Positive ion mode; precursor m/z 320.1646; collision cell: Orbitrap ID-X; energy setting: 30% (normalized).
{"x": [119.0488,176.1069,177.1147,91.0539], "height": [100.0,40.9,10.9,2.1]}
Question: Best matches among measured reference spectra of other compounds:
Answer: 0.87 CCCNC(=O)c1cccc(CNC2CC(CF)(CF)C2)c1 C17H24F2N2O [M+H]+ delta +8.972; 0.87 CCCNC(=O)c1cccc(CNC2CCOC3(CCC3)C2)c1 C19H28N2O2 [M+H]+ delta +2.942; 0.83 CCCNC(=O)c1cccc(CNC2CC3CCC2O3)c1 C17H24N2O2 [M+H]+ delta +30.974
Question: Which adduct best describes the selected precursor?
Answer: [M+H]+
Question: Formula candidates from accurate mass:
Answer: C21H21NO2 (+0.3 ppm), C16H24F3NS (-2.6 ppm), C9H24F2N5O3P (-3.6 ppm); 15 CHNOPSFCl formulas within 5 ppm
Question: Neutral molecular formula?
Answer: C21H21NO2
Question: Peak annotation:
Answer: 177.1147 C11H15NO+, 176.1069 C11H14NO+, 119.0488 C8H7O+
Question: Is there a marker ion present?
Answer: 91.0539 = benzyl/tropylium
Question: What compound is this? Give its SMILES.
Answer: CCCNC(=O)c1cccc(COc2ccc3ccccc3c2)c1
